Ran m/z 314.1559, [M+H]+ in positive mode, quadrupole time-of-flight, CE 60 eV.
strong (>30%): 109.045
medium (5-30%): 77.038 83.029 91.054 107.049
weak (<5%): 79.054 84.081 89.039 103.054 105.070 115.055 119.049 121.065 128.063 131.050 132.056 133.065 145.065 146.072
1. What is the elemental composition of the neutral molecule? C19H20FNO2
2. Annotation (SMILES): C1CC(c2ccc(O)cc2)CCN1C(=O)Cc1ccccc1F
